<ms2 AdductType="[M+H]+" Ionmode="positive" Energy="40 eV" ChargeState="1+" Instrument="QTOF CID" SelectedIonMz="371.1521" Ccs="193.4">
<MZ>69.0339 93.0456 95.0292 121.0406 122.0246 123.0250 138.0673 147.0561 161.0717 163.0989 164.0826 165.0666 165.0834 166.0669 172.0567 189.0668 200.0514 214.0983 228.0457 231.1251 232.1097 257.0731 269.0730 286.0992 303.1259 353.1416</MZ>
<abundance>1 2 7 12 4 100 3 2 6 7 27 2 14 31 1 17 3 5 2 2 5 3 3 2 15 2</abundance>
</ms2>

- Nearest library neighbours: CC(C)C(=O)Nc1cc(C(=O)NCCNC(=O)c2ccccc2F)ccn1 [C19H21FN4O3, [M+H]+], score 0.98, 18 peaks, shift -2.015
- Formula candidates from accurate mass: C18H27Cl2F3 (+1.7 ppm), C19H19FN4O3 (+1.9 ppm), C14H19F5N4O2 (+5.4 ppm), C27H18N2 (-5.9 ppm), C15H28Cl2N2O4 (+6.0 ppm); 88 CHNOPSFCl formulas within 10 ppm
- What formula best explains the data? C19H19FN4O3
- Best-matching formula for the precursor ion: C19H20FN4O3+
- Top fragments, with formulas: 303.1259 C15H16FN4O2+; 166.0669 C9H9FNO+; 123.0250 C7H4FO+
- Tentative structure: O=C(NCCNC(=O)c1ccccc1F)c1ccnc(NC(=O)C2CC2)c1
- Molecule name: 2-cyclopropaneamido-N-{2-[(2-fluorophenyl)formamido]ethyl}pyridine-4-carboxamide
